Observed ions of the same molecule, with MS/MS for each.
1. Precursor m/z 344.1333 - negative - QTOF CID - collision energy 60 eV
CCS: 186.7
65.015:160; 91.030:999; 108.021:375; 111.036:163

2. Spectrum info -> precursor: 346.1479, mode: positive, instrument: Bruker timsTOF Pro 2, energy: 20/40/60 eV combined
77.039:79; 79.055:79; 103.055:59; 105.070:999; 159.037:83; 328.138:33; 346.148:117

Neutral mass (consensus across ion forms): 345.1406 from 344.1333 as [M-H]-; 345.1406 from 346.1479 as [M+H]+
Molecular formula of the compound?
C17H17F2N5O
Major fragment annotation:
from the [M+H]+ precursor, 328.138 C17H16F2N5+, 159.037 C6H5F2N2O+, 103.055 C8H7+, 79.055 C6H7+, 77.039 C6H5+
SMILES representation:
c1(Cn2nccc2NC(=O)c2ccn(CC(F)F)n2)ccc(C)cc1
